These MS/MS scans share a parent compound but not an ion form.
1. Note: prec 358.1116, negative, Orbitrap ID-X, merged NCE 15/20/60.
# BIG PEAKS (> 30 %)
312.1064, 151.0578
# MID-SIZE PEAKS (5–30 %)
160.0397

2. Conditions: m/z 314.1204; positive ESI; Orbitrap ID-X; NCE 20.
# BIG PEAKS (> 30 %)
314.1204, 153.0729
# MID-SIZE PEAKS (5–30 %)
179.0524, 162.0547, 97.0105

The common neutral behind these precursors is 313.1134 from 358.1116 as [M+HCOO]-, 313.1131 from 314.1204 as [M+H]+.
{"formula": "C18H19NO2S", "fragments": "from the [M+HCOO]- precursor, 312.1064 C18H18NO2S-, 160.0397 C9H6NO2-, 151.0578 C9H11S-", "smiles": "CC(=O)c1cccc(NC(=O)c2csc3c2CCC(C)C3)c1"}
